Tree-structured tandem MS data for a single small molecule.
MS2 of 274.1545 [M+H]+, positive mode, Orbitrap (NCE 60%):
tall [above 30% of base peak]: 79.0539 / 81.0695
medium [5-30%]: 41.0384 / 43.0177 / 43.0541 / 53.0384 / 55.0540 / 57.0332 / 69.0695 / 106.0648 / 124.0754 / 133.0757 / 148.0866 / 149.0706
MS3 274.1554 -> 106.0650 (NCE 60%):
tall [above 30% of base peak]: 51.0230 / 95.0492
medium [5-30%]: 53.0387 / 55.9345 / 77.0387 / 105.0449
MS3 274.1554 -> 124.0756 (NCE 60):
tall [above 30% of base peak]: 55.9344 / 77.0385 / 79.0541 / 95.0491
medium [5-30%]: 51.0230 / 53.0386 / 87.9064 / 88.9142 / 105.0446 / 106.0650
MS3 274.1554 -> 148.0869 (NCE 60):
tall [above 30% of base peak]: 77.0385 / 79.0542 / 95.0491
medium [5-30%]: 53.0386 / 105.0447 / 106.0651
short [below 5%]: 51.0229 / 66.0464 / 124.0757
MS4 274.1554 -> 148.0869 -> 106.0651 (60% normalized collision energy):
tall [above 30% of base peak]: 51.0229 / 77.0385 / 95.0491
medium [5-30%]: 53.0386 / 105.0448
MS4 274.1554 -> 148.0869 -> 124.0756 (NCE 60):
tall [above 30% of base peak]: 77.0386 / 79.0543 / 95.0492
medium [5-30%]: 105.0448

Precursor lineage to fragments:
C15H20N3O2+ -(C8H12N2O2)-> C7H8N+
C15H20N3O2+ -(C7H10O2)-> C8H10N3+ -(CH2N2)-> C7H8N+
Which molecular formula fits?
C15H19N3O2
Translate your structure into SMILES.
Cc1cc(C)nc(-c2noc(C3CCCOCC3)n2)c1
